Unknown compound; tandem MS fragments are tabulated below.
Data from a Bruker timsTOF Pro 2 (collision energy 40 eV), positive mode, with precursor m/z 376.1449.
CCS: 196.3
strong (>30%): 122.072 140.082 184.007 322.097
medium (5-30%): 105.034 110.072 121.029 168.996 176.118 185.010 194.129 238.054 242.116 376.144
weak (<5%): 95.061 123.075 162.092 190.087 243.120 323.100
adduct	[M+H]+
fragments	322.097 C13H16N5O3S+, 184.007 C7H6NO3S+, 122.072 C6H8N3+
diagnostic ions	105.034 = benzoyl
formula	C17H21N5O3S
smiles	O=C(NC1CCc2ncnn2C1)c1cccc(S(=O)(=O)NCC2CC2)c1
